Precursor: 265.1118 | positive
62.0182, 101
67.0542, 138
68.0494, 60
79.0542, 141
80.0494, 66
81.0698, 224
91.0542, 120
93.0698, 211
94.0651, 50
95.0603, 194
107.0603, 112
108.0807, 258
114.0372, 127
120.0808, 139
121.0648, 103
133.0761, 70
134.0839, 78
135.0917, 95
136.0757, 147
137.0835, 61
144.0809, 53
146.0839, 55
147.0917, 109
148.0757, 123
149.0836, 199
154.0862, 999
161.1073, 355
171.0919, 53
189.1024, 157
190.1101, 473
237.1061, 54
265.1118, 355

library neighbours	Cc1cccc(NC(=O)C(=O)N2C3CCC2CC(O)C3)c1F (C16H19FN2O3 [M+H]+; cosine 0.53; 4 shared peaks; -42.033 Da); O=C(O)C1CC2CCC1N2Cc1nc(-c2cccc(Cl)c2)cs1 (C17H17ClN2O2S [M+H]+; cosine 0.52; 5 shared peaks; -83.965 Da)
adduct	[M+H]+
candidate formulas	C12H16N4OS (+0.2 ppm), C12H22ClO2P (-0.3 ppm), C10H18FN2O3P (+2.3 ppm), C9H14F2N4O3 (+4.3 ppm); 8 CHNOPSFCl formulas within 5 ppm
formula	C12H16N4OS
fragments	137.0835 C8H11NO+, 136.0757 C8H10NO+, 121.0648 C8H9O+, 120.0808 C8H10N+, 108.0807 C7H10N+, 80.0494 C5H6N+, 68.0494 C4H6N+, 62.0182 C2H6S+
groups	thioether
smiles	CSCc1cn(Cc2noc3c2CCCC3)nn1
name	3-({4-[(methylsulfanyl)methyl]-1H-1,2,3-triazol-1-yl}methyl)-4,5,6,7-tetrahydro-1,2-benzoxazole
instrument	Orbitrap ID-X
collision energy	20% (normalized)
